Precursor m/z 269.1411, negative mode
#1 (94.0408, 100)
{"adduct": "[M-H]-", "formula": "C15H18N4O", "smiles": "Cc1cccc(C2(C(=O)NC(C)c3nc[nH]n3)CC2)c1", "instrument": "Bruker timsTOF Pro 2", "collision_energy": "60 eV", "ccs": "176.1"}
